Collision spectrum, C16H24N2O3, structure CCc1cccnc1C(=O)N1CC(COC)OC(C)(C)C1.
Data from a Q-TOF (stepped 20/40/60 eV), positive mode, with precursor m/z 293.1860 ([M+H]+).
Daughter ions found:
mass	abundance	Ion
71.050	0.069	C4H7O+
77.039	0.097	C6H5+
78.035	0.165	C5H4N+
79.055	0.062	C6H7+
80.050	0.022	C5H6N+
84.081	0.112	C5H10N+
106.066	1.000	C7H8N+
110.097	0.049	C7H12N+
134.060	0.088	C8H8NO+
142.123	0.180	C8H16NO+
163.087	0.030	C9H11N2O+
221.129	0.146	C12H17N2O2+
261.160	0.028	C15H21N2O2+
275.176	0.302	C16H23N2O2+
293.187	0.473	C16H25N2O3+
